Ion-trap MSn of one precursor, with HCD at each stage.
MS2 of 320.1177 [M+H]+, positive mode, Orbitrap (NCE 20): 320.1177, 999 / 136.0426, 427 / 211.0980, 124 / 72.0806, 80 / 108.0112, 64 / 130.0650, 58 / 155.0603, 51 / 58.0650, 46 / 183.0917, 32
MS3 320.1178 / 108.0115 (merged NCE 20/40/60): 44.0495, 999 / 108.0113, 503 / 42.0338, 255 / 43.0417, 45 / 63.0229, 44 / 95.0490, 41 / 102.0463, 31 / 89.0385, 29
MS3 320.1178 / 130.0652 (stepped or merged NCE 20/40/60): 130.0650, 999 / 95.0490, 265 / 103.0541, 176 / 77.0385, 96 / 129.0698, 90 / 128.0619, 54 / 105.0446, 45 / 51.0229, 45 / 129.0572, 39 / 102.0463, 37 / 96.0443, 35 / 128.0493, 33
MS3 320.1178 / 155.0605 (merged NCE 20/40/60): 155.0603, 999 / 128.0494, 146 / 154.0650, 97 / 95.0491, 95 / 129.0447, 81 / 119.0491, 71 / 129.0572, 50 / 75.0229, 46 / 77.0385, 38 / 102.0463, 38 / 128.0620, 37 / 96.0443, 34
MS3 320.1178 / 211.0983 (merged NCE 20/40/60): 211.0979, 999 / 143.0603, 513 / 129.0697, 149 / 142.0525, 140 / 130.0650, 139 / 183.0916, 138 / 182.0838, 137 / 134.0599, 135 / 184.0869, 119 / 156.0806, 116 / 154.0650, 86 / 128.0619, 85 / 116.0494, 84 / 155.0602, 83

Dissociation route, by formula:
C14H18N5O2S+, minus C12H12N4 gives C2H6NO2S+
C14H18N5O2S+, minus C2H7NO2S gives C12H11N4+
Q: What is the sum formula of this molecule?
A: C14H17N5O2S
Q: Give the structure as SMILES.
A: CN(C)S(=O)(=O)CCn1cc(-c2ccc3[nH]ccc3c2)nn1
